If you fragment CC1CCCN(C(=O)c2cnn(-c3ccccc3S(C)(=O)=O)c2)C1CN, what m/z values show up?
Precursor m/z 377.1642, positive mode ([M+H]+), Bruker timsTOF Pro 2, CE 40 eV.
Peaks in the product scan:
| m/z | rel. int. |
|---|---|
| 95.0860 | 4 |
| 112.1127 | 8 |
| 170.0483 | 2 |
| 171.0559 | 3 |
| 222.0234 | 4 |
| 249.0336 | 100 |
| 360.1390 | 36 |
CCS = 195.5
